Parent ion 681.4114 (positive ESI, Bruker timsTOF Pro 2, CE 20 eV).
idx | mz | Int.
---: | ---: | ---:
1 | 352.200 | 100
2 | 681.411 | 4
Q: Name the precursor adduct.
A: [2M+Na]+
Q: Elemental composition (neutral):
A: C19H27N3O2
